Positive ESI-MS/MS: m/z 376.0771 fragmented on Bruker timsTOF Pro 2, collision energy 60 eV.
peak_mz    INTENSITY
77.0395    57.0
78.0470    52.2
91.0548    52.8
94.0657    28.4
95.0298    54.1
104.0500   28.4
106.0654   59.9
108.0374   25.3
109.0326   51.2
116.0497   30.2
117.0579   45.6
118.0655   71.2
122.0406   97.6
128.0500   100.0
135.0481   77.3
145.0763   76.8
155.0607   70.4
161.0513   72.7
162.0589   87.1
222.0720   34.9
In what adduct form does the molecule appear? [M+H]+
Annotated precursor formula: C17H15FN3O4S+
Key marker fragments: 91.0548 = benzyl/tropylium
What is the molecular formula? C17H14FN3O4S
Double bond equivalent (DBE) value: 12
Proposed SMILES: O=C(O)Cc1cccc(NS(=O)(=O)c2cnn(-c3ccccc3F)c2)c1
